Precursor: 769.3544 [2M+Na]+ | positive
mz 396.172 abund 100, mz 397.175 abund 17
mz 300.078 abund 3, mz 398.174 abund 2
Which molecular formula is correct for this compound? C20H27N3O2S
Instrument: Bruker timsTOF Pro 2
Collision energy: 40 eV
Collision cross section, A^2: 280.5
